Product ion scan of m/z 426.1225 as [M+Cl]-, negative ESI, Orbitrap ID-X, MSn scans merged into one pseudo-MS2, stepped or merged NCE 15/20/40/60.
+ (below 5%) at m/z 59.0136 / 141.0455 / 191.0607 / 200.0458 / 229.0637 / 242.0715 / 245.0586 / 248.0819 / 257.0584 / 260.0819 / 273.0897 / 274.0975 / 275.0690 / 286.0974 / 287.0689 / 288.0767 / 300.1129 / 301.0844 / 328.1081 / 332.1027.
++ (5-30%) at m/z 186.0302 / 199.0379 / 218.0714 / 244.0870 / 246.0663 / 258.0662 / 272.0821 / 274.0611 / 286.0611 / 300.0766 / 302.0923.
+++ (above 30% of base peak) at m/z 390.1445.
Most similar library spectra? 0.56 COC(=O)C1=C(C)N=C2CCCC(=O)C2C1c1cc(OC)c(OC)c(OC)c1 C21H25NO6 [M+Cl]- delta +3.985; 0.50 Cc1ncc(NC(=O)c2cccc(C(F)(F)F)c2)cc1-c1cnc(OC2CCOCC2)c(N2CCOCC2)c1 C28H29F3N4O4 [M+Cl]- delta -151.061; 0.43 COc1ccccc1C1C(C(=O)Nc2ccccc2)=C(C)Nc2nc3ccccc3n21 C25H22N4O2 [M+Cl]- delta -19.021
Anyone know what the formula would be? C22H21N3O4
Which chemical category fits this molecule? Benzodiazines
Predicted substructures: aniline nitrogen; benzene ring; pyrimidine; alkyne
Assigned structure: c12cc3c(cc1c(Nc1cccc(C#C)c1)ncn2)OCCOCCOCCO3
What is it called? Icotinib
